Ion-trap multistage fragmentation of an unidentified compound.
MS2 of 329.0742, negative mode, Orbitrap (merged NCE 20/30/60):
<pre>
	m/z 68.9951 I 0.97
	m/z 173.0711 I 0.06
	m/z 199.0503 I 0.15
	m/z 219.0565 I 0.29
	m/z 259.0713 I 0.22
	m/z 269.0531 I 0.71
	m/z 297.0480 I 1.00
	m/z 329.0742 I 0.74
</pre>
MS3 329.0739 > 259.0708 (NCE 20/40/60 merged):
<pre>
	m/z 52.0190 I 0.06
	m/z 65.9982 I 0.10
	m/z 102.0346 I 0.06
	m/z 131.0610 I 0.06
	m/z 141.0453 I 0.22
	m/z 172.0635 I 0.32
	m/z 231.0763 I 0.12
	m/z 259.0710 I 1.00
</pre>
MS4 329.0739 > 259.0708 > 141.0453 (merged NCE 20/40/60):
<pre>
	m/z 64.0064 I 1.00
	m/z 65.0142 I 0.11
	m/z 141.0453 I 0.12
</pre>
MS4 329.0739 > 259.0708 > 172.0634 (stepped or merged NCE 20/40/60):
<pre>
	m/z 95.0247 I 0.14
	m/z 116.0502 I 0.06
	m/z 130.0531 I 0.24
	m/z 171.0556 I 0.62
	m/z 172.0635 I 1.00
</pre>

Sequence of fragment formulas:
C14H12F3N2O4- -(C3H2O2)-> C11H10F3N2O2- -(C2H5F3O2)-> C9H5N2-
C14H12F3N2O4- -(C3H2O2)-> C11H10F3N2O2- -(CH2F3O)-> C10H8N2O-
ADDUCT: [M-H]-
FORMULA: C14H13F3N2O4
SMILES: COC(=O)C(O)(c1c(C)[nH]n(-c2ccccc2)c1=O)C(F)(F)F
NAME: methyl 3,3,3-trifluoro-2-hydroxy-2-(5-methyl-3-oxo-2-phenyl-2,3-dihydro-1H-pyrazol-4-yl)propanoate
